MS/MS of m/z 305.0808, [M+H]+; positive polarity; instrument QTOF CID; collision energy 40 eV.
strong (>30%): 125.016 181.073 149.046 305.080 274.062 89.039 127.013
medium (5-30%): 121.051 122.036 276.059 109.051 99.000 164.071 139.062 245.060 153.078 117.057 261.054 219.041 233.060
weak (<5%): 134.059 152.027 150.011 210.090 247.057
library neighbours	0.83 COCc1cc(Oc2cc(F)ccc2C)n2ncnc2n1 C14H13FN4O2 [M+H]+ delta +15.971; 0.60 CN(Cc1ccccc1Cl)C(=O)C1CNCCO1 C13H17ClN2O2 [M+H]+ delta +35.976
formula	C14H13ClN4O2
smiles	COCc1cc(Oc2cc(Cl)ccc2C)n2ncnc2n1
name	7-(5-chloro-2-methylphenoxy)-5-(methoxymethyl)-[1,2,4]triazolo[1,5-a]pyrimidine
